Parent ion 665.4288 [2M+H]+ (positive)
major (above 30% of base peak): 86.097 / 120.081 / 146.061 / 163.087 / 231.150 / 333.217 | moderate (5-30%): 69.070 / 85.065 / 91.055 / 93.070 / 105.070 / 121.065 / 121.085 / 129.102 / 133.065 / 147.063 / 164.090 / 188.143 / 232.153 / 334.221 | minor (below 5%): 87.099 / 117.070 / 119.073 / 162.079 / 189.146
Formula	C19H28N2O3
Fragments	231.150 C14H19N2O+, 163.087 C9H11N2O+, 86.097 C5H12N+
Diagnostic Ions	91.055 = benzyl/tropylium
Smiles	CC(NC(=O)NCc1ccc(COC2CCOCC2)cc1)C1CC1
Instrument	Bruker timsTOF Pro 2
Collision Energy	60 eV
Ccs	272.4
